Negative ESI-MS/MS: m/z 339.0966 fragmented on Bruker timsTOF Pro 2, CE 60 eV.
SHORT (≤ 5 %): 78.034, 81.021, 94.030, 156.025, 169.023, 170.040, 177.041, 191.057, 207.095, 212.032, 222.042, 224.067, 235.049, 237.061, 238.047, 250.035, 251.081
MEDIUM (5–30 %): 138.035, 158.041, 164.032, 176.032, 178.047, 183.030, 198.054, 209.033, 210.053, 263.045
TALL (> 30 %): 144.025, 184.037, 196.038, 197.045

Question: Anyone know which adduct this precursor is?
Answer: [M-H]-
Question: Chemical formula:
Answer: C16H15F3N2O3
Question: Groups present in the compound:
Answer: carboxylic acid, amide, benzene ring, indole, trifluoromethyl
Question: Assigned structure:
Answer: Cn1c(C(=O)N(CC(=O)O)C2CC2)cc2cc(C(F)(F)F)ccc21
